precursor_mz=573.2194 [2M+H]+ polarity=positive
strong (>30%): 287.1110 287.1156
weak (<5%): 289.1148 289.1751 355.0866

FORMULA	C14H14N4O3
PRECURSOR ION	C28H29N8O6+
FRAGMENTS	287.1156 C14H15N4O3+
INSTRUMENT	Bruker timsTOF Pro 2
COLLISION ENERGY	20 eV
CCS	218.6
